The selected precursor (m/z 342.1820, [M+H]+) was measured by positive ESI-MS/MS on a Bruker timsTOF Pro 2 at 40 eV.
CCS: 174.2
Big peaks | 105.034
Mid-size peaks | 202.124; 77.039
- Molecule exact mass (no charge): 341.1739
- Formulas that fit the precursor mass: C16H24FN3O4 (-1.1 ppm), C19H23N3O3 (+2.3 ppm), C17H28NO4P (-2.6 ppm), C17H25F2N3S (+2.9 ppm), C11H27N5O5S (+4.2 ppm); 41 CHNOPSFCl formulas within 10 ppm
- What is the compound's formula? C19H23N3O3
- Main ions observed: 202.124 C13H16NO+; 105.034 C7H5O+; 77.039 C6H5+
- What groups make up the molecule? amide; benzene ring; piperidine
- Identify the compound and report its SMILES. CN(Cc1ccon1)C(=O)C1(C)CCCN(C(=O)c2ccccc2)C1
